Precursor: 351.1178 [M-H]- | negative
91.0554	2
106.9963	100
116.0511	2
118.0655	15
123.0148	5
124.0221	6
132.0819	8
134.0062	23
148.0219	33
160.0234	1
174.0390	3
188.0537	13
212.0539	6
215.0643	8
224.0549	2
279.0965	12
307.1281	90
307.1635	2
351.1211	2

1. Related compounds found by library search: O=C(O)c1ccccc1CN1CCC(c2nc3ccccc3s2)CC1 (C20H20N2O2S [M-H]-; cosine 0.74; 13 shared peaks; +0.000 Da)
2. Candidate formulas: C20H20N2O2S (+1.5 ppm), C11H24Cl2F2N4O2 (+1.8 ppm), C11H20F4N2O6 (-1.9 ppm), C14H22ClF5O2 (+6.3 ppm), C11H23F3N2O5S (-8.2 ppm); 88 CHNOPSFCl formulas within 10 ppm
3. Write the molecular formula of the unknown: C20H20N2O2S
4. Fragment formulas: 307.1281 C19H19N2S-; 188.0537 C11H10NS-; 148.0219 C8H6NS-; 134.0062 C7H4NS-; 118.0655 C8H8N-
5. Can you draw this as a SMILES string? O=C(O)c1ccc(CN2CCC(c3nc4ccccc4s3)CC2)cc1
6. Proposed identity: 4-{[4-(1,3-benzothiazol-2-yl)piperidin-1-yl]methyl}benzoic acid
7. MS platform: Bruker timsTOF Pro 2
8. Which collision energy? 40 eV
9. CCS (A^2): 204.4
